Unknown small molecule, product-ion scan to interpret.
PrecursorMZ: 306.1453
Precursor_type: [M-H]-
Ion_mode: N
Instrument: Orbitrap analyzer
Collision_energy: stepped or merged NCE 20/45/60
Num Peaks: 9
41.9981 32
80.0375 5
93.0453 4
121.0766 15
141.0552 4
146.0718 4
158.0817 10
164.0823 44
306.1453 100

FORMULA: C15H21N3O4
SMILES: O=C(O)CC1(NC(=O)C2CCc3cncn3C2)CCCOC1
